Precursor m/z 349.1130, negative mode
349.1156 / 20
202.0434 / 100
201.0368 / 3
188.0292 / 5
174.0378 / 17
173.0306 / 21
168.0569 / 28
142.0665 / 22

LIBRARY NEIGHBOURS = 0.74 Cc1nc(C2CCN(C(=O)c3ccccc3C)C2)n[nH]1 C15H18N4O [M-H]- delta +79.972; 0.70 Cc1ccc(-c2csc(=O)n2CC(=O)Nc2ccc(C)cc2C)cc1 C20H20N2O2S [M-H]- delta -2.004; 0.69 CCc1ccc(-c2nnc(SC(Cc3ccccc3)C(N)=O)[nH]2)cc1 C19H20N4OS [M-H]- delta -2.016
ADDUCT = [M-H]-
FORMULA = C19H18N4OS
FRAGMENTS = 188.0292 C9H6N3S-, 174.0378 C10H8NS-, 142.0665 C10H8N-
SMILES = Cc1ccc(CNC(=O)CSc2ccc(-c3ccncc3)nn2)cc1
INSTRUMENT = Orbitrap ID-X
COLLISION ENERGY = merged NCE 15/20/60
